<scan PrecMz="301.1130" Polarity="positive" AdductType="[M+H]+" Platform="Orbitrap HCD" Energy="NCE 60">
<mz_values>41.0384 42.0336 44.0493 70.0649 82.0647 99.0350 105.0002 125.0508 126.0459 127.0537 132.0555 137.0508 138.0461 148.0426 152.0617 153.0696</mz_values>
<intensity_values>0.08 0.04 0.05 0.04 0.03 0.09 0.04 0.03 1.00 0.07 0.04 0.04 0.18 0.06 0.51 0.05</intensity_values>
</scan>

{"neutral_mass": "300.1056", "candidate_formulas": "C12H17FN4O2S (+0.3 ppm), C12H14F6N2 (-1.3 ppm), C14H21ClN2OS (-2.0 ppm), C11H24O5S2 (-2.6 ppm), C9H15F3N4O4 (+3.9 ppm); 21 CHNOPSFCl formulas within 5 ppm", "formula": "C12H17FN4O2S", "smiles": "CN(CC1CN(c2ncncc2F)C1)S(=O)(=O)C1CC1"}
